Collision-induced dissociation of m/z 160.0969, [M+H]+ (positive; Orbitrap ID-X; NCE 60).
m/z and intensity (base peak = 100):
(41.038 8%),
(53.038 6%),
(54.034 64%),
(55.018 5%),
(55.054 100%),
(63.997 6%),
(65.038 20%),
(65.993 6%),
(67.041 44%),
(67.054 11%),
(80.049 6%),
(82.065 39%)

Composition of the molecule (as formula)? C7H13NO3
Deduced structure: C(=O)(O)C(N)C1(OC)CCC1
